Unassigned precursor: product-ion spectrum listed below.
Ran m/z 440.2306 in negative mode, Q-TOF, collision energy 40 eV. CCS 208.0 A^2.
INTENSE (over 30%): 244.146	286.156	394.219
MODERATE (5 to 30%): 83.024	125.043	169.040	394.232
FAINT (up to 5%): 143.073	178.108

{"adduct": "[M+HCOO]-", "formula": "C22H29N5O2", "smiles": "CC(=O)NC1CN(C(=O)C2(c3ccc(N(C)C)cc3)CC2)CC1c1nccn1C"}
